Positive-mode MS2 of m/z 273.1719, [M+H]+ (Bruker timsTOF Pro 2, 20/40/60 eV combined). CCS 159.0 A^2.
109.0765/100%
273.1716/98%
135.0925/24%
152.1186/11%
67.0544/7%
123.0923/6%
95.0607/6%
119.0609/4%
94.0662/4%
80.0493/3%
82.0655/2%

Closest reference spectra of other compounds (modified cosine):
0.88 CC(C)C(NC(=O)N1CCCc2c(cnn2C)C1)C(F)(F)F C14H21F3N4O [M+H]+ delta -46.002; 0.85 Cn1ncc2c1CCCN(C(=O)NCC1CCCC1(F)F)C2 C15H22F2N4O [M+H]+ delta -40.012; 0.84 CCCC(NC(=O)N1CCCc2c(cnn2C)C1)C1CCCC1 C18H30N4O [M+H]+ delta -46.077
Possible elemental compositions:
C15H20N4O (+3.4 ppm), C14H25ClN2O (-3.4 ppm), C14H24O5 (+8.3 ppm), C8H17FN10 (+9.0 ppm), C12H24N4OS (-9.0 ppm); 11 CHNOPSFCl formulas within 10 ppm
From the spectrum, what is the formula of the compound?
C15H20N4O
Fragment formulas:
152.1186 C8H14N3+, 135.0925 C8H11N2+, 123.0923 C7H11N2+, 119.0609 C7H7N2+, 109.0765 C6H9N2+, 95.0607 C5H7N2+, 94.0662 C6H8N+, 67.0544 C5H7+
SMILES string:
Cn1ncc2c1CCCN(C(=O)CC1(C#N)CCC1)C2
Proposed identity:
1-(2-{1-methyl-1H,4H,5H,6H,7H,8H-pyrazolo[4,3-c]azepin-5-yl}-2-oxoethyl)cyclobutane-1-carbonitrile
